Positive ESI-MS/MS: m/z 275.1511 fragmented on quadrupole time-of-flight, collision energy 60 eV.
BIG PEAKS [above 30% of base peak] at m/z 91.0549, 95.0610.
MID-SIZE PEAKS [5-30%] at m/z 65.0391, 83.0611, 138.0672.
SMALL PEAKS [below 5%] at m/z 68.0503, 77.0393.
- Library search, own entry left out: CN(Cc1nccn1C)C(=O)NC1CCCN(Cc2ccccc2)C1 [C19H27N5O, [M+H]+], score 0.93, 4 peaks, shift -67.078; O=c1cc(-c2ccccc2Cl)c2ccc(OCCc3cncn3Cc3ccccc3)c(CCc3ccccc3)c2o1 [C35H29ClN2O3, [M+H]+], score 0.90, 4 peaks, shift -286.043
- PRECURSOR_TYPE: [M+H]+
- Neutral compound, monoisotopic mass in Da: 274.1430
- Which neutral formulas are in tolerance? C12H23N2O3P (-2.9 ppm), C14H18N4O2 (+3.1 ppm), C9H19ClN8 (+6.2 ppm); 13 CHNOPSFCl formulas within 10 ppm
- what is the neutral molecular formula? C14H18N4O2
- Diagnostic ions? 91.0549 = benzyl/tropylium; 77.0393 = phenyl
- Putative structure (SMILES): COc1ccccc1CNC(=O)NCc1ccnn1C
